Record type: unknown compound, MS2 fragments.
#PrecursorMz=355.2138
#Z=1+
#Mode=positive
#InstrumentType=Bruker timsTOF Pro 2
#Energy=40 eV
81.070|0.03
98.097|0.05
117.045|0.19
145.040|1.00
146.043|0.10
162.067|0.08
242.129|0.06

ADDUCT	[M+H]+
FRAGMENTS	242.129 C14H16N3O+; 162.067 C8H8N3O+; 145.040 C8H5N2O+; 117.045 C7H5N2+; 98.097 C6H12N+
FORMULA	C20H26N4O2
GROUPS	amide, pyridine
NAME	rac-N-[(1R,2R)-2-[2-(1-methylcyclopropyl)acetamido]cyclohexyl]-1H-pyrrolo[3,2-b]pyridine-6-carboxamide
SMILES	CC1(CC(=O)NC2CCCCC2NC(=O)c2cnc3cc[nH]c3c2)CC1
